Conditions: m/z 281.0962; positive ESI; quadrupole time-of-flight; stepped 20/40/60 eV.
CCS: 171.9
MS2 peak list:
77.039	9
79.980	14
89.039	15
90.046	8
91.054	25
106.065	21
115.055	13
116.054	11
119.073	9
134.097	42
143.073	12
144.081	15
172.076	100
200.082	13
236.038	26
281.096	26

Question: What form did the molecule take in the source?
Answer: [M+H]+
Question: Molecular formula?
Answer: C13H16N2O3S
Question: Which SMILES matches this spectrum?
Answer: C#CCNC(=O)Cc1ccc(S(=O)(=O)NCC)cc1
